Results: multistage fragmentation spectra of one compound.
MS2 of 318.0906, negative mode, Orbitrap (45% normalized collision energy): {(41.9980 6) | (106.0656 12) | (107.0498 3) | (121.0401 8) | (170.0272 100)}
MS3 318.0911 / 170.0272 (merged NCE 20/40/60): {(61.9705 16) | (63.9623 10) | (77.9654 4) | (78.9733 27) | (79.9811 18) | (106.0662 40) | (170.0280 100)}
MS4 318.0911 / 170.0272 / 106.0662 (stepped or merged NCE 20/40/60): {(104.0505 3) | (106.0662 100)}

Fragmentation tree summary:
C15H16N3O3S-, minus C8H8N2O gives C7H8NO2S-
Adduct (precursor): [M-H]-
Chemical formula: C15H17N3O3S
Can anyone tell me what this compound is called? N-(2-{[(4-methylphenyl)sulfonyl]amino}ethyl)-2-pyridinecarboxamide
Proposed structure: N(CCNC(=O)c1ccccn1)S(=O)(=O)c1ccc(C)cc1
